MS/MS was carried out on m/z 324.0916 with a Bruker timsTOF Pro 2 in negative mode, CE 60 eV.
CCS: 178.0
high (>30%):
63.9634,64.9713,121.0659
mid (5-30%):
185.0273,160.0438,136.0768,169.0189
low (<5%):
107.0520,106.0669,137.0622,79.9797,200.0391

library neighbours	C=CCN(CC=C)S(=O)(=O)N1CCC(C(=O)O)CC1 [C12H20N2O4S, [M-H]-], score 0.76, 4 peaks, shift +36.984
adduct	[M-H]-
candidate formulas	C15H19NO5S (+1.5 ppm), C16H21ClNO2P (-3.0 ppm), C12H17F2NO7 (+4.8 ppm), C11H15N7O3S (+9.7 ppm); 58 CHNOPSFCl formulas within 10 ppm
formula	C15H19NO5S
name	3-(methoxymethyl)-5-[(4-methyl-1,2,3,6-tetrahydropyridin-1-yl)sulfonyl]benzoic acid
smiles	COCc1cc(C(=O)O)cc(S(=O)(=O)N2CC=C(C)CC2)c1
